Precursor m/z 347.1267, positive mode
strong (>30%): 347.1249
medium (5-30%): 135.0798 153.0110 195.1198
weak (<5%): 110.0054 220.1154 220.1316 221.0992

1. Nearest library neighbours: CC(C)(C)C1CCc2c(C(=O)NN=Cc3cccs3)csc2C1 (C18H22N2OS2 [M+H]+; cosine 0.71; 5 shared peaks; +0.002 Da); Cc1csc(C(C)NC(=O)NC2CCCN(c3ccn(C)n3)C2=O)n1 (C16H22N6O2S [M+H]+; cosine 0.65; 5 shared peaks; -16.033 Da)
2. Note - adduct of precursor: [M+H]+
3. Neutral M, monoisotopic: 346.1197
4. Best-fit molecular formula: C17H19ClN4O2
5. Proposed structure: O=C(COc1ccc(Cl)cc1)Nc1cc(N2CCCCC2)ncn1
6. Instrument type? Orbitrap ID-X
7. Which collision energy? 20% (normalized)
